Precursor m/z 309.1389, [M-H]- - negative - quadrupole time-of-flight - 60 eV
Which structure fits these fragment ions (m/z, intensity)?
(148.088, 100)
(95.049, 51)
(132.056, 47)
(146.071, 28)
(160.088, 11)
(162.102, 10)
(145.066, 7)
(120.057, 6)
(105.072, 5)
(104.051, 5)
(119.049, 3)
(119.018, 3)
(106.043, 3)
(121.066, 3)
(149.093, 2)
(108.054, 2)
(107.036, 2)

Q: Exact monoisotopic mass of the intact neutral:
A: 310.1463
Q: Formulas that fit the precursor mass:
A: C14H22N4O2S (-0.5 ppm), C11H20F2N4O4 (+2.9 ppm), C11H20F6N2O (-5.8 ppm), C12H21F3N4S (+7.3 ppm); 29 CHNOPSFCl formulas within 10 ppm
Q: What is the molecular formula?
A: C14H22N4O2S
Q: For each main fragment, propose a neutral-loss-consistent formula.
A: 162.102 C9H12N3-; 160.088 C9H10N3-; 148.088 C8H10N3-; 146.071 C8H8N3-; 132.056 C7H6N3-; 120.057 C6H6N3-; 119.018 C4H7O2S-
Q: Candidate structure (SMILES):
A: Cc1n[nH]c(C2CN(S(=O)(=O)C3(C)CC3)CC2C2CC2)n1
Q: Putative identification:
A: 5-[(3S,4S)-4-cyclopropyl-1-[(1-methylcyclopropyl)sulfonyl]pyrrolidin-3-yl]-3-methyl-1H-1,2,4-triazole
